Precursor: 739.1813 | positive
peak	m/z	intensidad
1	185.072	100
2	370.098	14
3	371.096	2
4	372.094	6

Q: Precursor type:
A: [2M+H]+
Q: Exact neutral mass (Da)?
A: 369.0880
Q: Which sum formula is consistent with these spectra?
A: C19H16ClN3O3
Q: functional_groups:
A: ester; amide; methoxy; benzene ring; pyrazole; aryl chloride
Q: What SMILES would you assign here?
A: COC(=O)c1ccc(NC(=O)c2cc(C)n(-c3ccccc3)n2)cc1Cl
Q: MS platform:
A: Bruker timsTOF Pro 2
Q: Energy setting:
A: 40 eV
Q: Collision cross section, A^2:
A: 271.8
